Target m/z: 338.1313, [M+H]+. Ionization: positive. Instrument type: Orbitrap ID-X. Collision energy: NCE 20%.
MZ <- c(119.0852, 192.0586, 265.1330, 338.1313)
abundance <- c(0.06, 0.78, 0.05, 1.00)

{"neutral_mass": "337.1249", "candidate_formulas": "C9H17F2N9OS (-1.4 ppm), C19H19N3OS (-2.6 ppm), C13H18F3N3O4 (-2.7 ppm); 31 CHNOPSFCl formulas within 5 ppm", "formula": "C19H19N3OS", "fragments": "192.0586 C9H10N3S+; 119.0852 C9H11+", "smiles": "CCC(C(=O)N(C)c1nnc(-c2ccccc2)s1)c1ccccc1"}
